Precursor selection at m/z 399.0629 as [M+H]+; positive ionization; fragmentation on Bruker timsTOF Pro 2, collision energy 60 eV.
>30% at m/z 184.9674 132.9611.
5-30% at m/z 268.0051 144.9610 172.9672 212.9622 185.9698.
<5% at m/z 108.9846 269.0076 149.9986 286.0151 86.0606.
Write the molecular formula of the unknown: C16H16Cl2N4O4
Composition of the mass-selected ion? C16H17Cl2N4O4+
Note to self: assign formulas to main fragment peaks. 268.0051 C11H8Cl2N3O+, 144.9610 C6H3Cl2+
Determine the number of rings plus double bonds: 10
Can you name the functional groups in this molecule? carboxylic acid, amide, benzene ring, morpholine, aryl chloride
Structural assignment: CCc1nc(C(=O)N2CCOCC2C(=O)O)nn1-c1c(Cl)cccc1Cl
